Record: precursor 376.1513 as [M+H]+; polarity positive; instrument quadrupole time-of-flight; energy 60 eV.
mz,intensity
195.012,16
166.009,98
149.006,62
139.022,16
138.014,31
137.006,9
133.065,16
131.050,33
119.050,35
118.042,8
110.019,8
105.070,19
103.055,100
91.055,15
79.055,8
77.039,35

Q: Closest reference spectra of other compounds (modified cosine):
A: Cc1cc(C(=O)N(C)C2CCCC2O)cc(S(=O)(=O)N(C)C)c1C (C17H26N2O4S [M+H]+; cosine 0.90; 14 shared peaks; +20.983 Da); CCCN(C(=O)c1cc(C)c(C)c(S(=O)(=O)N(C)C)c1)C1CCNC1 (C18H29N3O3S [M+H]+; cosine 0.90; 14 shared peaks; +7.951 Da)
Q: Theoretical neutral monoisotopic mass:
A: 375.1428
Q: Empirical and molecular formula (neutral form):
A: C16H23F2N3O3S
Q: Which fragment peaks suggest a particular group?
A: 77.039 = phenyl
Q: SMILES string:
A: Cc1cc(C(=O)N2CCNCC2C(F)F)cc(S(=O)(=O)N(C)C)c1C
